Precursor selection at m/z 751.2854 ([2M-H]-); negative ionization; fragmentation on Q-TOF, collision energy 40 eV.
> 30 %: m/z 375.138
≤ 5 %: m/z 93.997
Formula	C19H24N2O4S
Fragments	375.138 C19H23N2O4S-
Rdbe	9
Smiles	CNS(=O)(=O)c1cc(C(=O)N(Cc2ccc(C(C)C)cc2)C2CC2)co1
